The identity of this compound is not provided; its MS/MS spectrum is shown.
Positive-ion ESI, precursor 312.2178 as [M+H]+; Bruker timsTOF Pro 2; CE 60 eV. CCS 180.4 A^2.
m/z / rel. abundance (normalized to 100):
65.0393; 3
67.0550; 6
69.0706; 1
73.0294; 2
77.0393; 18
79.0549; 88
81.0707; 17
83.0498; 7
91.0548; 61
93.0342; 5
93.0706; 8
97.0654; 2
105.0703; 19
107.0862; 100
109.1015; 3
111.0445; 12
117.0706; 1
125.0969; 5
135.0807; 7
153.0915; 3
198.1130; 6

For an [M+H]+ ion, the uncharged species has mass 312.2178 - 1.0073 = 311.2105 Da.
The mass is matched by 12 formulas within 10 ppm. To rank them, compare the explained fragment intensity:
C17H29NO4 +2.8 ppm, 100%
C15H26FN5O -5.2 ppm, 95%
C17H30ClN3 -7.4 ppm, 90%
C18H25N5 -1.5 ppm, 89%
Peak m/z 73.0294 is consistent with C3H5O2+, a subformula of C17H29NO4 but not of C15H26FN5O.
The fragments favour C17H29NO4 (+2.8 ppm; RDBE 4).
Main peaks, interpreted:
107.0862 C8H11+, loss of C9H19NO4
105.0703 C8H9+, loss of C9H21NO4
91.0548 C7H7+, loss of C10H23NO4
79.0549 C6H7+, loss of C11H23NO4
77.0393 C6H5+, loss of C11H25NO4
Substructures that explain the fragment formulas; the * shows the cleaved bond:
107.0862 *C12CCC(*)(CC1)CC2
105.0703 *C12CCC(*)(CC1)CC2
Final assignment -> 4-[(2-ethoxypentyl)carbamoyl]bicyclo[2.2.2]octane-1-carboxylic acid, C17H29NO4, CCCC(CNC(=O)C12CCC(C(=O)O)(CC1)CC2)OCC
